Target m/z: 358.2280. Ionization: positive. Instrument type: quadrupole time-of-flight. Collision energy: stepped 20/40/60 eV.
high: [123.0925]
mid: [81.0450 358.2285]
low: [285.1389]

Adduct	[M+H]+
Neutral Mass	357.2198
Formula	C16H31N5O2S
Smiles	CCCn1cc(CN2CCCN(S(=O)(=O)N(C)C(C)C)CC2)cn1
Name	N-methyl-N-(propan-2-yl)-4-[(1-propyl-1H-pyrazol-4-yl)methyl]-1,4-diazepane-1-sulfonamide
